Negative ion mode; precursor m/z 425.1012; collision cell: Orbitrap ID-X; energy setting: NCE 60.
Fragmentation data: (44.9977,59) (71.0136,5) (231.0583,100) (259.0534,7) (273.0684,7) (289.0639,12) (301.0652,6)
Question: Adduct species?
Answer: [M+HCOO]-
Question: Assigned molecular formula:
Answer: C19H21ClO6
Question: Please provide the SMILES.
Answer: C1(CO)OC(c2ccc(Cl)c(Cc3ccc(O)cc3)c2)C(O)C(O)C1O
